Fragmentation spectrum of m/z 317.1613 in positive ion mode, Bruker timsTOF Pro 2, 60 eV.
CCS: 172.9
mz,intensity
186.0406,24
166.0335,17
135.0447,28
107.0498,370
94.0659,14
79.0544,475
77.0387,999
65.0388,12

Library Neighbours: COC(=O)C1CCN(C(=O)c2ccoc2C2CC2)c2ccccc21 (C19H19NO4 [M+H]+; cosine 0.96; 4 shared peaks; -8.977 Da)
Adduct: [M+H]+
Neutral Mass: 316.1535
Formula: C16H20N4O3
Fragments: 107.0498 C7H7O+; 79.0544 C6H7+; 77.0387 C6H5+
Groups: amide; methoxy; pyrrolidine; furan
Smiles: Cn1cc(C2CN(C(=O)c3ccoc3C3CC3)CC2OC)nn1
